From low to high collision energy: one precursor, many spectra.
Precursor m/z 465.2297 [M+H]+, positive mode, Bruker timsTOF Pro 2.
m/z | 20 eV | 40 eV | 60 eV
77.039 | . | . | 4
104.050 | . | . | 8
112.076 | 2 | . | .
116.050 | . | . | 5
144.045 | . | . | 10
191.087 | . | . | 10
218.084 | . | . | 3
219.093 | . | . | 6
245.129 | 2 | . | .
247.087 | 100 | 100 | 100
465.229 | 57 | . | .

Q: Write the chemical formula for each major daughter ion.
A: 247.087 C16H11N2O+
Q: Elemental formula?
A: C29H28N4O2
Q: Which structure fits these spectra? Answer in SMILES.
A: O=C(NCc1ccccc1)C1CCN(C(=O)c2cn(-c3ccccc3)nc2-c2ccccc2)CC1
